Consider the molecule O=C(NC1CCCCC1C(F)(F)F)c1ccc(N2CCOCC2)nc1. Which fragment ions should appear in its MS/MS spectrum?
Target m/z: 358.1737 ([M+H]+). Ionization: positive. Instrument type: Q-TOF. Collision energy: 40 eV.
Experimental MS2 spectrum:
tall, >30%: 358.1743 [C17H23F3N3O2+],314.1480 [C15H19F3N3O+]
medium, 5-30%: 164.0826,149.0712 [C8H9N2O+],147.0557 [C8H7N2O+],208.1082 [C10H14N3O2+]
short, <5%: 340.1637 [C17H21F3N3O+],121.0762 [C7H9N2+],119.0607 [C7H7N2+],356.1586,193.0974 [C10H13N2O2+],294.1424
CCS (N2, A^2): 189.6
